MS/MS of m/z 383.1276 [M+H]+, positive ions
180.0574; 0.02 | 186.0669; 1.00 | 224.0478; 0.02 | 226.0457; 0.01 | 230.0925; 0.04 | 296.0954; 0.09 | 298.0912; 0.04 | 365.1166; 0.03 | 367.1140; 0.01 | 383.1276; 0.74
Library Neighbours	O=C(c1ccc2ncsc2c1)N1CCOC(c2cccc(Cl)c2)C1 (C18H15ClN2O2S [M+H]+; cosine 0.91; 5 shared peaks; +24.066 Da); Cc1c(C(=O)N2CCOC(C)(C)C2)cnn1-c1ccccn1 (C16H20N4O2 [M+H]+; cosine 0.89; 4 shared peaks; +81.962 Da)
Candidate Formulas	C15H16F2N6O4 (+0.6 ppm), C20H19ClN4O2 (+1.8 ppm), C26H19FS (+3.1 ppm); 149 CHNOPSFCl formulas within 10 ppm
Formula	C20H19ClN4O2
Precursor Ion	C20H20ClN4O2+
Smiles	Cn1cnc(-c2ccc(C(=O)N3CCOC(c4ccccc4Cl)C3)cc2)n1
Instrument	Bruker timsTOF Pro 2
Collision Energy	20 eV
Ccs	191.7
